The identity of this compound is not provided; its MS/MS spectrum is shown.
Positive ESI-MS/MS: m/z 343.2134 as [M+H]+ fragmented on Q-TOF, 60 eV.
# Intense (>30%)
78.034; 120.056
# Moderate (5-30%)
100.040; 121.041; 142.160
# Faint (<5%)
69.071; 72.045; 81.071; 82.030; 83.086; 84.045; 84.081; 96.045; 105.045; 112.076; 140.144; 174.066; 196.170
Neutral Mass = 342.2056
Formula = C19H26N4O2
Smiles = CC(C)CC1CCCN(C(=O)CCc2nc(-c3ccccn3)no2)C1
